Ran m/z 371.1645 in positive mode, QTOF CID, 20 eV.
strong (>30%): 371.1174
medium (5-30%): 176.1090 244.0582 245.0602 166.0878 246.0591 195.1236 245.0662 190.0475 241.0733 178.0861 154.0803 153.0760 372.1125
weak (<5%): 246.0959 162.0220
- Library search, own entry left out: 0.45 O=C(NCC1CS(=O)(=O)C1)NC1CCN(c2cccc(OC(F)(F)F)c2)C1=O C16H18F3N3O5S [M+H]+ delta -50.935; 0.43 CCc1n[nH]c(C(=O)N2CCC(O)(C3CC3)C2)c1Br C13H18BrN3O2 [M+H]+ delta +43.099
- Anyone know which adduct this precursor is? [M+H]+
- Give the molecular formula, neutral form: C17H26N2O5S
- Output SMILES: CCC(Cc1ccc(NS(=O)(=O)N2CCC(OC)CC2)cc1)C(=O)O
